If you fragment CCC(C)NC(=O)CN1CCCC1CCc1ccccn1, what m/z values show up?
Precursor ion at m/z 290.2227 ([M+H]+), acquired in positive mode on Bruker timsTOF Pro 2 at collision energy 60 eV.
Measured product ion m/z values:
Ion m/z | Intensity
:-: | :-:
93.058 | 999
117.058 | 690
118.065 | 638
130.066 | 574
110.097 | 363
106.066 | 325
96.081 | 297
144.081 | 235
132.081 | 186
92.050 | 174
120.081 | 153
160.112 | 132
78.035 | 99
84.082 | 98
80.050 | 98
146.097 | 82
143.074 | 79
91.055 | 71
81.058 | 64
158.098 | 54
Ion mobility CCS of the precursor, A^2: 171.7
